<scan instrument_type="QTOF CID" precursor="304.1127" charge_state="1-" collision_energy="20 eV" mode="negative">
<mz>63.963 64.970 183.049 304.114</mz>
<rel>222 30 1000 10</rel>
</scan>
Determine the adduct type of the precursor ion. [M-H]-. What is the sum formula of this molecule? C15H19N3O2S. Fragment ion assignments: 183.049 C9H11O2S-; 64.970 HO2S-; 63.963 O2S-. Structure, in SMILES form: CCC(c1ccccc1)S(=O)(=O)Cc1nc(C2CC2)n[nH]1.
